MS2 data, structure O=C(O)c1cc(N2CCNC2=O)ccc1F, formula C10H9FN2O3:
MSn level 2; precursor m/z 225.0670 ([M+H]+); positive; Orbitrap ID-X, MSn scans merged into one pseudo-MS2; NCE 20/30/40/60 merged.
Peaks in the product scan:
{83.029, 10} | {96.037, 4} C6H5F+ | {109.045, 23} C7H6F+ | {122.040, 8} C7H5FN+ | {123.048, 24} C7H6FN+ | {124.019, 5} C6H3FNO+ | {136.056, 10} C8H7FN+ | {152.051, 7} C8H7FNO+ | {179.061, 39} C9H8FN2O+ | {197.072, 13} C9H10FN2O2+ | {207.056, 100} C10H8FN2O2+ | {225.067, 8} C10H10FN2O3+
